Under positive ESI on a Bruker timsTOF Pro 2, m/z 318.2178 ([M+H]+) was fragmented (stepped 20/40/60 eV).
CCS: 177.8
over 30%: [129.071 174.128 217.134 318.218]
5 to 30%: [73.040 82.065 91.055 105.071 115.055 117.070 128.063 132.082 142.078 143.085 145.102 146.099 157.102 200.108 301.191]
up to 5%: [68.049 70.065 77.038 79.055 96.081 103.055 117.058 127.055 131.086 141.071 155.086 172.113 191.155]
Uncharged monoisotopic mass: 317.2103. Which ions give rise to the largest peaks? 301.191 C18H25N2O2+; 217.134 C13H17N2O+; 174.128 C12H16N+; 157.102 C12H13+; 145.102 C11H13+; 132.082 C9H10N+; 129.071 C10H9+; 91.055 C7H7+. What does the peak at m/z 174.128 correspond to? C12H16N+. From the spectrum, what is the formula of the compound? C18H27N3O2. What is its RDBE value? 7. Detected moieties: primary amine, urea, benzene ring, piperidine. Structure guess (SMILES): CC1COCC1NC(=O)N1CCC(CN)(c2ccccc2)CC1.
